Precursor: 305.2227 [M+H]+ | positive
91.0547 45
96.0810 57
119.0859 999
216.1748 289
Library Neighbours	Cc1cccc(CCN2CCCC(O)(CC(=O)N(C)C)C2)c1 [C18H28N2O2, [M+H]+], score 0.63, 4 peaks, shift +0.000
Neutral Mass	304.2151
Candidate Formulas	C18H28N2O2 (+1.1 ppm), C13H29ClN6 (+3.9 ppm), C17H33ClO2 (-4.9 ppm), C16H27F3N2 (+9.2 ppm); 10 CHNOPSFCl formulas within 10 ppm
Formula	C18H28N2O2
Diagnostic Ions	91.0547 = benzyl/tropylium
Smiles	CCc1cccc(CN2CCCC(N(C)CC(=O)O)CC2)c1
Instrument	Bruker timsTOF Pro 2
Collision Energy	40 eV
Ccs	170.5
